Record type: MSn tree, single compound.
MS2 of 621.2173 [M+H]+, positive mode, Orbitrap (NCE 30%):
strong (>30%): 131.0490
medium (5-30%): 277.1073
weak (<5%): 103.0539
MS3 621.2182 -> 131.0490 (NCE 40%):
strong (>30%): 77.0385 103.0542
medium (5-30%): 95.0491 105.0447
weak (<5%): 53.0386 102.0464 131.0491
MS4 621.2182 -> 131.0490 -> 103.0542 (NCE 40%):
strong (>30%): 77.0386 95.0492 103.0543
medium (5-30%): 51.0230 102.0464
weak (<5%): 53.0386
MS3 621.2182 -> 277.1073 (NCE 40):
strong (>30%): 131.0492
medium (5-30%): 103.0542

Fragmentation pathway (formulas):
C30H37O14+ -(C21H30O13)-> C9H7O+ -(CO)-> C8H7+
C30H37O14+ -(C15H20O9)-> C15H17O5+
Molecular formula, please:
C30H36O14
Compound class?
Prenol lipids / Terpene glycosides
Structure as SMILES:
CC1=CC(=O)C2(OC3OC(C)C(O)C(OC(=O)C=Cc4ccccc4)C3O)C=COC(OC3OC(CO)C(O)C(O)C3O)C12
